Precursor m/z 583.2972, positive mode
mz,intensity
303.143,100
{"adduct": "[2M+Na]+", "neutral_mass": "280.1535", "formula": "C13H20N4O3", "fragments": "303.143 C13H20N4NaO3+", "instrument": "Bruker timsTOF Pro 2", "collision_energy": "20 eV", "ccs": "231.2"}
